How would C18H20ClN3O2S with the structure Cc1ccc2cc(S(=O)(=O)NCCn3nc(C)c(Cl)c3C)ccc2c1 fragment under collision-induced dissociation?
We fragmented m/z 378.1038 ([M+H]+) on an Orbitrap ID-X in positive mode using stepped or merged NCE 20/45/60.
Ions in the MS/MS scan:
{115.0542, 0.19}, {141.0700, 0.38}, {143.0372, 0.13}, {159.0805, 0.73}, {169.0762, 1.00}, {171.0558, 0.13}, {205.0317, 0.15}, {378.1031, 0.74}.
